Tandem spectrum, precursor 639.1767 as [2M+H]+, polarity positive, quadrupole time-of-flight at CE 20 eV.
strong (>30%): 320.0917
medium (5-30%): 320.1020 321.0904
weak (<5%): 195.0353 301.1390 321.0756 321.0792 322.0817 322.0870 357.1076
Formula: C14H16F3NO2S
Precursor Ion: C28H33F6N2O4S2+
